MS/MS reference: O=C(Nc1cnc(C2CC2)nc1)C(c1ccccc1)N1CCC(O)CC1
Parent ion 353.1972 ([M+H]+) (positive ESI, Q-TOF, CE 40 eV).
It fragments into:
-----
- 91.055 ... 167 <C7H7+>
- 102.092 ... 88 <C5H12NO+>
- 146.072 ... 101 <C8H8N3+>
- 190.123 ... 999 <C12H16NO+>
- 197.108 ... 293 <C13H13N2+>
- 224.119 ... 922 <C14H14N3+>
- 225.116 ... 174 <C13H13N4+>
- 252.113 ... 99 <C15H14N3O+>
-----
Collision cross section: 195.9
